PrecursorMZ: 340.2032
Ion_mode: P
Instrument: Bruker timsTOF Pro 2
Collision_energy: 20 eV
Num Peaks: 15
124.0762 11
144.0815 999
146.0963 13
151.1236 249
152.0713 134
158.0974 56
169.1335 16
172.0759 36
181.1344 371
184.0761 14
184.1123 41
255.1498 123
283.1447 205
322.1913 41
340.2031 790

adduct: [M+H]+
formula: C20H25N3O2
groups: amide; benzene ring; indole; piperidine
smiles: Cc1cn(CC(=O)N2CCCC(C(=O)NC3CC3)C2)c2ccccc12
